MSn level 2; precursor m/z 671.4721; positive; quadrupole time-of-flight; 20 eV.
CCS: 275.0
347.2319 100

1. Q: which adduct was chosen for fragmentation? [2M+Na]+
2. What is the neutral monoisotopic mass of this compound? 324.2413
3. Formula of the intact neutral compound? C18H32N2O3
4. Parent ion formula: C36H64N4NaO6+
5. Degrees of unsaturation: 4
